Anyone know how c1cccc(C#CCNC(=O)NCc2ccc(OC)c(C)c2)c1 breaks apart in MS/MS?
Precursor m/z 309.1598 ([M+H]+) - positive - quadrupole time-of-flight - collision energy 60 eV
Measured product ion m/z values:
77.0399:56 (C6H5+)
79.0554:52 (C6H7+)
91.0553:823 (C7H7+)
92.0633:145 (C7H8+)
105.0708:62 (C8H9+)
119.0502:119 (C8H7O+)
120.0580:294 (C8H8O+)
135.0812:1000 (C9H11O+)
